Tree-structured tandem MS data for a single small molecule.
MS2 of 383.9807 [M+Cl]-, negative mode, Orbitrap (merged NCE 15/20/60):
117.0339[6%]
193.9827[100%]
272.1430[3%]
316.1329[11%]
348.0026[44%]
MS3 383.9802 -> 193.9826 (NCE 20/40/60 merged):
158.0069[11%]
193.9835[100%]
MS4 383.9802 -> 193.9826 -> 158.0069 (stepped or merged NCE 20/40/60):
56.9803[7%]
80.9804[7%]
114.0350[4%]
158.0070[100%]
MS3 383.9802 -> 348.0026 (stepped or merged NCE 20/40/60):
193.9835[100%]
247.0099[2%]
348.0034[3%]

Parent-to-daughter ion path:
C15H12Cl2N3OS2- -(C6H7ClN2OS)-> C9H5ClNS- -(ClH)-> C9H4NS-
C15H12Cl2N3OS2- -(ClH)-> C15H11ClN3OS2-
formula: C15H12ClN3OS2
smiles: c1(Cl)ccc2c(SCc3csc(NC(C)=O)n3)ccnc2c1
